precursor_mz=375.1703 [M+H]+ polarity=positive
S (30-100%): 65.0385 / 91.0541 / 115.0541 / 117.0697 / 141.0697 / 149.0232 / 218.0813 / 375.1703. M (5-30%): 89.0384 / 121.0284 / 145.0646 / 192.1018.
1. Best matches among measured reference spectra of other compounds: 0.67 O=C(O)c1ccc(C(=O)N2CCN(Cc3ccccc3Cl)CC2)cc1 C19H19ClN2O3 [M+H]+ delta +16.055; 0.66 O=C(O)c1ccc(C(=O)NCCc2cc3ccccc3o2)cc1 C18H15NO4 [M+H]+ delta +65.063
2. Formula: C23H22N2O3
3. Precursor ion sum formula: C23H23N2O3+
4. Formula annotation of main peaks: 141.0697 C11H9+; 117.0697 C9H9+; 115.0541 C9H7+
5. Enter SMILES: O=C(NCc1cccc2ccccc12)N1CCC(c2ccc3c(c2)OCO3)C1
6. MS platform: Orbitrap ID-X, MSn scans merged into one pseudo-MS2
7. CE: stepped or merged NCE 20/30/40/60
